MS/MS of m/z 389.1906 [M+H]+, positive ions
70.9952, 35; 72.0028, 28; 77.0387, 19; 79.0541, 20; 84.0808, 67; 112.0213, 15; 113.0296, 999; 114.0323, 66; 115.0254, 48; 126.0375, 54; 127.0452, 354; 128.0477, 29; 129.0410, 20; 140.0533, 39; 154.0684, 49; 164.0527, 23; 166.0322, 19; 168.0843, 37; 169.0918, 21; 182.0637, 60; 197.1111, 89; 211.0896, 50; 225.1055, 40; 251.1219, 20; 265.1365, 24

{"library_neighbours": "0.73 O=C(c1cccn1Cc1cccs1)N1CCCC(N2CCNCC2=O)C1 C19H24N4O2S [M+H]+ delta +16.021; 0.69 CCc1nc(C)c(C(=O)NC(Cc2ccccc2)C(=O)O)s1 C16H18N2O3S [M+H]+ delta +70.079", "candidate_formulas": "C15H30F2N2O5S (-2.6 ppm), C21H28N2O3S (+3.2 ppm), C16H34FO5PS (-4.0 ppm), C14H22F6N6 (+5.9 ppm), C15H31Cl2FN4O2 (+6.5 ppm); 92 CHNOPSFCl formulas within 10 ppm", "formula": "C21H28N2O3S", "fragments": "211.0896 C10H15N2OS+; 197.1111 C10H17N2S+; 182.0637 C9H12NOS+; 113.0296 C5H7NS+; 84.0808 C5H10N+", "smiles": "COc1ccc(OC2CCN(C(=O)c3sc(C)nc3CC(C)C)CC2)cc1", "instrument": "Bruker timsTOF Pro 2", "collision_energy": "60 eV", "ccs": "204.0"}
